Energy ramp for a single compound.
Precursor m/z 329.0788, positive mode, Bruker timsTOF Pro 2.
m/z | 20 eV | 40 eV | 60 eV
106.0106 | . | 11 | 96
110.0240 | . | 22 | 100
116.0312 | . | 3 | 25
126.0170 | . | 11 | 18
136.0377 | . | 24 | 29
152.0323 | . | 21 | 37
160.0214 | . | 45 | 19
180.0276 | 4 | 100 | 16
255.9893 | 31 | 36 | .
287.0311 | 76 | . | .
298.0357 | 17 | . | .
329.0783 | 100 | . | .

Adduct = [M+H]+
Fragments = 298.0357 C10H11F3NO4S+, 287.0311 C8H10F3N2O4S+, 255.9893 C7H5F3NO4S+, 152.0323 C5H5F3NO+, 136.0377 C5H5F3N+, 126.0170 C3H3F3NO+, 106.0106 C3H2F2NO+
Formula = C11H15F3N2O4S
Smiles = CCCN(CC(F)(F)F)C(=O)c1ccc(S(=O)(=O)NC)o1
